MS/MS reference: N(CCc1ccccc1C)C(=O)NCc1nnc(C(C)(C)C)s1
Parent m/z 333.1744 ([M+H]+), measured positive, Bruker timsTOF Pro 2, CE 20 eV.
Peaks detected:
strong (>30%): 172.0909 [C7H14N3S+]
medium (5-30%): 143.0640 [C6H11N2S+] 198.0699 [C8H12N3OS+]
weak (<5%): 119.0859 [C9H11+] 136.1120 [C9H14N+] 333.1751 [C17H25N4OS+]
Ion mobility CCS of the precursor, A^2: 260.2
